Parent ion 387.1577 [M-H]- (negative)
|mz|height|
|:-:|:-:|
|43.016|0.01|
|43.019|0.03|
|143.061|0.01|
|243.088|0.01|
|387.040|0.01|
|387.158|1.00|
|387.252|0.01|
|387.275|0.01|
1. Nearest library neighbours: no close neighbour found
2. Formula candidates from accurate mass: C21H20N6O2 (+0.5 ppm), C18H26F2N2O3S (+4.5 ppm), C17H28N2O6S (-4.7 ppm); 56 CHNOPSFCl formulas within 5 ppm
3. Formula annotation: C21H20N6O2
4. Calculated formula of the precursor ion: C21H19N6O2-
5. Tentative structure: O=C(Nc1ccc2nc(N3CCOCC3)[nH]c2c1)c1cn[nH]c1-c1ccccc1
6. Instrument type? Orbitrap ID-X
7. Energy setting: 20% (normalized)
